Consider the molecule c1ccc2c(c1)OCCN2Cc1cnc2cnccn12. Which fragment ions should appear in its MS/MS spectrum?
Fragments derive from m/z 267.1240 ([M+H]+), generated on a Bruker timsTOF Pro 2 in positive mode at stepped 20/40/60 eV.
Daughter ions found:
**dominant (over 30%)** 132.0561 [C7H6N3+]	133.0634 [C9H9O+]	148.0761 [C9H10NO+]	267.1250 [C15H15N4O+]
**intermediate (5 to 30%)** 93.0337 [C6H5O+]
**minor (up to 5%)** 77.0390 [C6H5+]	80.0372
